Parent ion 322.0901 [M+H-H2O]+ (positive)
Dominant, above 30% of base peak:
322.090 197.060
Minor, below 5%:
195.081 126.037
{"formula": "C19H17NO3S", "groups": "amide; alcohol; benzene ring; thiophene", "smiles": "O=C(NCC(O)c1cccs1)c1ccccc1Oc1ccccc1", "instrument": "Orbitrap ID-X", "collision_energy": "NCE 15"}
